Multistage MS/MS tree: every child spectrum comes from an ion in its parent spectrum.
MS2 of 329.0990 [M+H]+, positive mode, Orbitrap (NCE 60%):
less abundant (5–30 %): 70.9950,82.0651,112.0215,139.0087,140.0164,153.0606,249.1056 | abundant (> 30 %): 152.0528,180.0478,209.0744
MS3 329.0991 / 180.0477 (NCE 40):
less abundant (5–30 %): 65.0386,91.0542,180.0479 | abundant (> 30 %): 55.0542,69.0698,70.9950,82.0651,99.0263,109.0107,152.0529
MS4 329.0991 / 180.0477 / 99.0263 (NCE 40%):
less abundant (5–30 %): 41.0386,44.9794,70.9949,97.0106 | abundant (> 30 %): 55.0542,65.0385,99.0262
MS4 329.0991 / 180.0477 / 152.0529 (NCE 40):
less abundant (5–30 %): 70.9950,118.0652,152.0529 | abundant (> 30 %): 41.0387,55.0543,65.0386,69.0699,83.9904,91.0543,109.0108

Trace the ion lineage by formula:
C14H21N2O3S2+, minus C5H11NO2S gives C9H10NOS+, minus C4H3NO gives C5H7S+
C14H21N2O3S2+, minus C5H11NO2S gives C9H10NOS+, minus CO gives C8H10NS+
Question: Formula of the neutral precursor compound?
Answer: C14H20N2O3S2
Question: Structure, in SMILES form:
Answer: Cc1nc(CC2CC2)sc1C(=O)N1CCC(S(C)(=O)=O)C1
Question: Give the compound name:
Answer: 2-(cyclopropylmethyl)-5-(3-methanesulfonylpyrrolidine-1-carbonyl)-4-methyl-1,3-thiazole
